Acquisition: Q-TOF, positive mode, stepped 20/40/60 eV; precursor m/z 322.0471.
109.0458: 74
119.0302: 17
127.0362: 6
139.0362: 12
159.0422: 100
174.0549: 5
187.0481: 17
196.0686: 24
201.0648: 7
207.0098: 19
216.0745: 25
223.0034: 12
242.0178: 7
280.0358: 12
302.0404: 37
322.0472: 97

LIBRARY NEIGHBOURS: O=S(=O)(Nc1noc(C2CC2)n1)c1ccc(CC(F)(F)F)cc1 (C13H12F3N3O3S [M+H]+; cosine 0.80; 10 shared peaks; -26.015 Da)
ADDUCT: [M+H]+
NEUTRAL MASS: 321.0395
CANDIDATE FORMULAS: C11H10F3N3O3S (+1.0 ppm), C6H14ClF2N7S2 (-3.3 ppm), C8H17ClNO8P (+5.6 ppm), C10H13Cl2F4N3 (-7.6 ppm), C10H18Cl2FNO3S (+9.3 ppm); 83 CHNOPSFCl formulas within 10 ppm
FORMULA: C11H10F3N3O3S
FRAGMENTS: 302.0404 C11H10F2N3O3S+; 207.0098 C8H6F3OS+; 159.0422 C8H6F3+
NEUTRAL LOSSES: FH (hydrogen fluoride) to 302.0404
SMILES: Cc1nc(NS(=O)(=O)c2ccc(C)c(C(F)(F)F)c2)no1
